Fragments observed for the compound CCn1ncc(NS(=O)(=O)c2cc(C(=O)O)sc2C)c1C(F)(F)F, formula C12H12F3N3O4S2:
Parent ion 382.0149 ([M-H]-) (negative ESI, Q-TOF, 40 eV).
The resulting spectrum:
m/z (Th), Height, Annotation
96.004, 439, 
159.966, 270, 
160.974, 644, C5H5O2S2-
178.061, 404, C6H7F3N3-
205.011, 999, 
268.973, 227, 
298.012, 469, 
308.986, 807, 
CCS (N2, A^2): 174.3
